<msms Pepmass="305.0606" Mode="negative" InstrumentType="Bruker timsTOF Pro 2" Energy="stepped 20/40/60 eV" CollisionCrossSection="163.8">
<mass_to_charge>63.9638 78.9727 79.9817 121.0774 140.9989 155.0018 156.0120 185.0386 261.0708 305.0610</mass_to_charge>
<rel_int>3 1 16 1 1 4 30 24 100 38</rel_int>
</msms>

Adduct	[M-H]-
Formula	C14H14N2O4S
Name	3-{[1-(pyridin-2-yl)ethyl]sulfamoyl}benzoic acid
Smiles	CC(NS(=O)(=O)c1cccc(C(=O)O)c1)c1ccccn1
